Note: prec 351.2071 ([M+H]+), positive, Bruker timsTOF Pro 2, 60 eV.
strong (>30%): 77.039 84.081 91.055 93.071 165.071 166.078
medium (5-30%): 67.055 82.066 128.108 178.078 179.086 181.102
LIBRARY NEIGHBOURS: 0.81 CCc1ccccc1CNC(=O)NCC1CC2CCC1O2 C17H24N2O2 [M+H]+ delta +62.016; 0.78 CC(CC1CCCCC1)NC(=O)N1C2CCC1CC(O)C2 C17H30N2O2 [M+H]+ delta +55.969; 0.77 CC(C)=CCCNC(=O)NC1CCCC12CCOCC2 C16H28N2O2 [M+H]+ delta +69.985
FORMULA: C22H26N2O2
FRAGMENTS: 166.078 C13H10+, 165.071 C13H9+, 93.071 C7H9+, 91.055 C7H7+, 77.039 C6H5+
DIAGNOSTIC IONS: 91.055 = benzyl/tropylium; 84.081 = tetrahydropyridinium (piperidine type); 77.039 = phenyl
SMILES: O=C(NCCc1cccc(-c2ccccc2)c1)N1C2CCC1CC(O)C2
